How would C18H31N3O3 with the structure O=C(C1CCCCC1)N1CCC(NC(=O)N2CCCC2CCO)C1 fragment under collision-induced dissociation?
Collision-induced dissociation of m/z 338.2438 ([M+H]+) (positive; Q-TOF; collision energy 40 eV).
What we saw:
116.107: 100%
114.055: 67%
83.086: 48%
113.071: 37%
223.145: 34%
87.092: 28%
70.066: 24%
81.070: 16%
